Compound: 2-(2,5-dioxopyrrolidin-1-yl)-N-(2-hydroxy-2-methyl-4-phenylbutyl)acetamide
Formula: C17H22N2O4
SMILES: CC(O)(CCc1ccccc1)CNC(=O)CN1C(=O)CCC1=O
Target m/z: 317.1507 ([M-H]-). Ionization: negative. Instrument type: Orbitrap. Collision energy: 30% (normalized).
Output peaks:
++ (5 to 30%): m/z 111.056 [C5H7N2O-] 147.082 [C10H11O-] 151.052 [C7H7N2O2-] 155.046 [C6H7N2O3-] 169.062 [C7H9N2O3-] 211.072 [C9H11N2O4-]
+++ (over 30%): m/z 41.998 [CNO-] 98.025 [C4H4NO2-] 112.040 [C5H6NO2-] 317.152 [C17H21N2O4-]
